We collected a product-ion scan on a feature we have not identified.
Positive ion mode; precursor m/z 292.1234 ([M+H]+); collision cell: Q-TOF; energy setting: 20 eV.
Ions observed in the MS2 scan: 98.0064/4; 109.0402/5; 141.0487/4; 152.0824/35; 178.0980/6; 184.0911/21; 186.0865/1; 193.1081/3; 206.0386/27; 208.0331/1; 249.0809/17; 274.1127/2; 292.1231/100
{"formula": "C13H17N5OS", "rdbe": "8", "smiles": "Cc1cc(C(=O)N2CCN(Cc3cscn3)CC2)[nH]n1"}
